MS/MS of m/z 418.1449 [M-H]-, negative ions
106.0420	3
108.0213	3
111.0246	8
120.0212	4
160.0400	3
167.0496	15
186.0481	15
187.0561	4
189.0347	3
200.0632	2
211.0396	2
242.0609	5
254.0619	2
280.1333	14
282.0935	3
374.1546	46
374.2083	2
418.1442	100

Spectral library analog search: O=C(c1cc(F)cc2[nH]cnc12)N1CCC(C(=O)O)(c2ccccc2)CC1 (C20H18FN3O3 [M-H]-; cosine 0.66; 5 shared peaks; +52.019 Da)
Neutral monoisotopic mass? 419.1533
Formula: C25H22FNO4
What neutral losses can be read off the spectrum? CO2 (carbon dioxide) to 374.1546
Functional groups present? carboxylic acid, amide, benzene ring, aryl fluoride
Tentative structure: O=C(O)c1ccc(CN(CC2CC2)C(=O)c2ccc(Oc3ccccc3F)cc2)cc1
MS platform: Orbitrap ID-X
Energy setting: stepped or merged NCE 20/30/60
